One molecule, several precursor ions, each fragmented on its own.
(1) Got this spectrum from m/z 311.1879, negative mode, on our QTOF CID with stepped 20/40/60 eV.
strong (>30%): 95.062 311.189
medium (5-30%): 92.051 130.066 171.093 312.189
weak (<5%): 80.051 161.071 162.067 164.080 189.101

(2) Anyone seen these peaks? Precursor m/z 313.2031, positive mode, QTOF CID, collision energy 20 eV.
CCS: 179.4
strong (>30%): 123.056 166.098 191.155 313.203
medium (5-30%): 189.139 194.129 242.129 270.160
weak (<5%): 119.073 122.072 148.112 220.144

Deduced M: 312.1952 from 311.1879 as [M-H]-; 312.1958 from 313.2031 as [M+H]+.
What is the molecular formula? C18H24N4O. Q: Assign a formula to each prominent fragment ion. from the [M+H]+ precursor, 242.129 C14H16N3O+, 194.129 C10H16N3O+, 191.155 C12H19N2+, 166.098 C8H12N3O+, 123.056 C6H7N2O+. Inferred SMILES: CCC1CN(c2ccccc2)CCN1C(=O)c1n[nH]c(C)c1C.
